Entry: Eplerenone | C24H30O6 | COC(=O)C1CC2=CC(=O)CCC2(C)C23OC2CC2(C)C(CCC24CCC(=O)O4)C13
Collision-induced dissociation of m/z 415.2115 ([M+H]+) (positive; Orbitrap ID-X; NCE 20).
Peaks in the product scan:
111.044 2 C6H7O2+
119.085 20 C9H11+
121.065 12 C8H9O+
135.080 3 C9H11O+
163.075 100 C10H11O2+
171.080 3 C12H11O+
195.101 4 C11H15O3+
203.107 3 C13H15O2+
221.117 6 C13H17O3+
295.171 2 C20H23O2+
319.170 4 C22H23O2+
337.181 8 C22H25O3+
355.190 3 C22H27O4+
397.203 3 C24H29O5+
415.212 7 C24H31O6+
